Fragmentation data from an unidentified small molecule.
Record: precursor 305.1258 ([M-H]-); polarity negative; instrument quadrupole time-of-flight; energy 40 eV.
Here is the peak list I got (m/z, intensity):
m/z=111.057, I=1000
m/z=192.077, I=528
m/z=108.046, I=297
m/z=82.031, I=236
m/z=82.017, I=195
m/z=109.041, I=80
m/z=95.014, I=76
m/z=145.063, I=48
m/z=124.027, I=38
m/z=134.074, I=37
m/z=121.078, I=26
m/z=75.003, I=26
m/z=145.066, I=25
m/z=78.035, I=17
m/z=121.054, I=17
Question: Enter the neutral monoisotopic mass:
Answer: 306.1328
Question: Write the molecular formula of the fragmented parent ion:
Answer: C14H17N4O4-
Question: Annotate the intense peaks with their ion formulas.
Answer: 192.077 C9H10N3O2-, 124.027 C5H4N2O2-, 111.057 C5H7N2O-, 109.041 C5H5N2O-, 108.046 C6H6NO-, 95.014 C5H3O2-, 82.031 C4H4NO-, 82.017 C3H2N2O-
Question: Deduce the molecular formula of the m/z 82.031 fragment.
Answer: C4H4NO-
Question: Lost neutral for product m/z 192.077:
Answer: C5H7NO2
Question: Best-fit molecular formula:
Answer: C14H18N4O4
Question: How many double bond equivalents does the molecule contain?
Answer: 8
Question: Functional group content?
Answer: amide; pyrazole
Question: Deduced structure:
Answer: CCn1cc(OC2COCC2NC(=O)c2conc2C)cn1
